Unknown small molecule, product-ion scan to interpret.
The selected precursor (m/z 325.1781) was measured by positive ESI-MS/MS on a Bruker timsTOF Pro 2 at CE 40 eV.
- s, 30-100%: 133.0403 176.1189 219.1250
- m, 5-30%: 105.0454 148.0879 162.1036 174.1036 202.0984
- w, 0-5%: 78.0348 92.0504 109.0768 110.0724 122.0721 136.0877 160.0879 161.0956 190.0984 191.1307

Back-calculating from [M+H]+, 325.1781 - 1.0073 yields a neutral mass of 324.1708 Da.
Taking C17H20N6O from the 34 candidates at 10 ppm (+3.0 ppm error, RDBE 11).
Here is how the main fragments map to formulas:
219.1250 C11H15N4O+, loss of C6H6N2
176.1189 C10H14N3+, loss of C7H7N3O
174.1036 C10H12N3+, loss of C7H9N3O
133.0403 C7H5N2O+, loss of C10H16N4
105.0454 C6H5N2+, loss of C11H16N4O
Identified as 5-[3-(5-cyclopropyl-1H-1,2,4-triazol-3-yl)piperidine-1-carbonyl]-1-methyl-1H-pyrrole-3-carbonitrile (C17H20N6O); SMILES: Cn1cc(C#N)cc1C(=O)N1CCCC(c2n[nH]c(C3CC3)n2)C1
